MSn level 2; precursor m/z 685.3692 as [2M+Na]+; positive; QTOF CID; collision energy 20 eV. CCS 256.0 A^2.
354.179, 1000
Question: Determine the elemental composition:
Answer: C18H25N3O3
Question: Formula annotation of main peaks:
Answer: 354.179 C18H25N3NaO3+
